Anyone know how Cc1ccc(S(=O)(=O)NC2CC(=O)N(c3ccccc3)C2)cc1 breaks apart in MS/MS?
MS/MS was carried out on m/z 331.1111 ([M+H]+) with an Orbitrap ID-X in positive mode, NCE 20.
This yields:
    331.111 : 999
    314.085 : 51
    289.101 : 88
    286.090 : 47
    272.074 : 44
    176.094 : 112
    160.076 : 624
    155.016 : 509
    134.084 : 69
    133.076 : 98
    119.060 : 81
    118.065 : 53
    109.065 : 52
